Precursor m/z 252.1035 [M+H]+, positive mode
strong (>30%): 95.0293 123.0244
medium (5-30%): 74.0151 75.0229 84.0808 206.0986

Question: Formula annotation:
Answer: C13H14FNO3
Question: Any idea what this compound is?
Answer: 1-(4-fluorobenzoyl)piperidine-2-carboxylic acid
Question: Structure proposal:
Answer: O=C(O)C1CCCCN1C(=O)c1ccc(F)cc1
Question: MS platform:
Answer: Bruker timsTOF Pro 2
Question: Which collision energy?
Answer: 20/40/60 eV combined
Question: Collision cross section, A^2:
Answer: 151.3
